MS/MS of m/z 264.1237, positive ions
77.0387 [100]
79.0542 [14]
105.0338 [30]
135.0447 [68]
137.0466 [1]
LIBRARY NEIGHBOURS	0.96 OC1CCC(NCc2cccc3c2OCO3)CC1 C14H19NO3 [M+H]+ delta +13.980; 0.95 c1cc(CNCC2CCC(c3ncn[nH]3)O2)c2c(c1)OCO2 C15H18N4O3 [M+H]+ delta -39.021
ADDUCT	[M+H]+
CANDIDATE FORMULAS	C7H17N7O2S (-0.1 ppm), C11H18FNO5 (-1.8 ppm), C14H17NO4 (+2.5 ppm), C15H13N5 (-2.6 ppm), C8H18N5O3P (+6.5 ppm); 15 CHNOPSFCl formulas within 10 ppm
FORMULA	C14H17NO4
PRECURSOR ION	C14H18NO4+
FRAGMENTS	135.0447 C8H7O2+, 105.0338 C7H5O+, 79.0542 C6H7+, 77.0387 C6H5+
SMILES	CN(Cc1ccc2c(c1)OCO2)C(=O)C1CCCO1
INSTRUMENT	Bruker timsTOF Pro 2
COLLISION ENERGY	60 eV
CCS	157.6
